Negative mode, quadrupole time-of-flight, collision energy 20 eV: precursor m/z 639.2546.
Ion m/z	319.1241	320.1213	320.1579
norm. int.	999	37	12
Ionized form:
[2M-H]-
What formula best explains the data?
C15H20N4O2S
Formula, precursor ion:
C30H39N8O4S2-
What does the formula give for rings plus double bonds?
8
